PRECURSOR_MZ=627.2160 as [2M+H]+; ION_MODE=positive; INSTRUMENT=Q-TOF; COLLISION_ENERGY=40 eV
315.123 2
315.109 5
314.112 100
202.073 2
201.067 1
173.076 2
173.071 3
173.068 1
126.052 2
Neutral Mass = 313.1038
Formula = C14H14F3N3O2
Groups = amide, benzene ring, pyrazole, trifluoromethyl
Smiles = CN(CC(F)(F)F)C(=O)COc1ccc(-n2cccn2)cc1
